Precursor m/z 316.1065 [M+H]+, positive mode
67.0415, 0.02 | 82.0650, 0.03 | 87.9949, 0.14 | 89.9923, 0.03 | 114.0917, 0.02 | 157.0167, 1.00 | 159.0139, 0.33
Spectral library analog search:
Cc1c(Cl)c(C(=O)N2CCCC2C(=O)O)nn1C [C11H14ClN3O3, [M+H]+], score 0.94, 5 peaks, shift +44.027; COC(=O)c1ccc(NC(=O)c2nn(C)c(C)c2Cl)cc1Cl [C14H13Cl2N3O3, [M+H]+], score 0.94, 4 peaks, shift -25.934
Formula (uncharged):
C13H18ClN3O4
Which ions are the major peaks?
157.0167 C6H6ClN2O+; 82.0650 C5H8N+
Rings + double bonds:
6
Structure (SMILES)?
COCC1(C(=O)O)CCCN1C(=O)c1nn(C)c(C)c1Cl
Which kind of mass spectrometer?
Bruker timsTOF Pro 2
Energy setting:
60 eV
Collision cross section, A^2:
168.0
